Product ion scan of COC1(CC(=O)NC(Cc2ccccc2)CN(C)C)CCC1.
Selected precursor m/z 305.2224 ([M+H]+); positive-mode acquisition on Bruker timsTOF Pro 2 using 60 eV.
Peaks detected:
major (over 30%): 91.054	117.070
moderate (5 to 30%): 85.065	115.055	134.097
minor (up to 5%): 65.039	95.049
